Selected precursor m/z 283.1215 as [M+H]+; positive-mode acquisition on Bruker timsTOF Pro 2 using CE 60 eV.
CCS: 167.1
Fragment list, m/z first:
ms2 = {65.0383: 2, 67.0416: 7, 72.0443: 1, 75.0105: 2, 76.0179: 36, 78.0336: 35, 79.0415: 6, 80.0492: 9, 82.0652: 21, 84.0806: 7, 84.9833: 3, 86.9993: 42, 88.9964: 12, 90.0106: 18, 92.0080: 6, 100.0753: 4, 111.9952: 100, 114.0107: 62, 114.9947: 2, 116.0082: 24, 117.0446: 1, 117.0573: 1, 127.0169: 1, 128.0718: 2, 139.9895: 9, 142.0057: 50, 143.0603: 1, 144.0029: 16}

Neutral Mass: 282.1135
Precursor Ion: C14H20ClN2O2+
Formula: C14H19ClN2O2
Smiles: CCCOC1CCCN(C(=O)c2cncc(Cl)c2)C1
